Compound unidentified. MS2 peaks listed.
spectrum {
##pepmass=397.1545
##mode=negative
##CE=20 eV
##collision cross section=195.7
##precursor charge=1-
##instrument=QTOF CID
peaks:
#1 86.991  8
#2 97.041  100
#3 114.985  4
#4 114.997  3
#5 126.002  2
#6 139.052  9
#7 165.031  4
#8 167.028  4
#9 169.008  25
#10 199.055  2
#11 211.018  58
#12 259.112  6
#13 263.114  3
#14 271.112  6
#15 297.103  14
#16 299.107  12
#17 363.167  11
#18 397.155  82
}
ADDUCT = [M-H]-
FORMULA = C17H26N4O5S
GROUPS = amide; carbamate; thioether; piperazine
SMILES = Cc1cc(NC(=O)CSCC(=O)N2CCN(C(=O)OC(C)(C)C)CC2)no1
